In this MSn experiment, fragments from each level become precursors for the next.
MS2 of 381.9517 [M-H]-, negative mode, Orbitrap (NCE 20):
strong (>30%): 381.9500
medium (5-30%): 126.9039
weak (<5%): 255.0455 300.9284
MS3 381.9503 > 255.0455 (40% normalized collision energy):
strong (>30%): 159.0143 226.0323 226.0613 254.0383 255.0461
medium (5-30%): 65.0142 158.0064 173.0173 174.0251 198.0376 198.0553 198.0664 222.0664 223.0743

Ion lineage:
C13H9IN3OS- -(I)-> C13H9N3OS-
{"formula": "C13H10IN3OS", "class": "Azoles / Thiazoles", "smiles": "CC1=NN(c2nc(-c3ccc(I)cc3)cs2)C(=O)C1", "name": "2-[4-(4-Iodo-phenyl)-thiazol-2-yl]-5-methyl-2,4-dihydro-pyrazol-3-one"}
